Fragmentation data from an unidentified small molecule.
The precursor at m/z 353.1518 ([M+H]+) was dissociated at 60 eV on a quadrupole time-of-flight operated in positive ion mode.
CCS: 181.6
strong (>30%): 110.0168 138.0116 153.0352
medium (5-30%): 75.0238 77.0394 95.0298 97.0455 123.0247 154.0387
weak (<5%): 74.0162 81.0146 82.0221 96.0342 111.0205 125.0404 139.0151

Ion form [M+H]+; neutral M computed as 353.1518 - 1.0073 = 352.1445.
Elemental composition C17H21FN2O5 (+3.0 ppm, RDBE 8), picked from 68 formulas within 10 ppm.
Going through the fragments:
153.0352 C8H6FO2+, loss of C9H16N2O3
138.0116 C7H3FO2+, loss of C10H19N2O3
125.0404 C7H6FO+, loss of C10H16N2O4
123.0247 C7H4FO+, loss of C10H18N2O4
110.0168 C6H3FO+, loss of C11H19N2O4
97.0455 C6H6F+, loss of C11H16N2O5
95.0298 C6H4F+, loss of C11H18N2O5
82.0221 C5H3F+, loss of C12H19N2O5
Matched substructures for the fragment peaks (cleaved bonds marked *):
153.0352 *C(=O)c1c(F)cccc1OC
138.0116 *Oc1cccc(F)c1C(*)=O
125.0404 *c1c(F)cccc1OC
123.0247 *c1c(F)cccc1OC
Record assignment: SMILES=COc1cccc(F)c1C(=O)N1CCN(C2(C(=O)O)CCOC2)CC1; formula=C17H21FN2O5
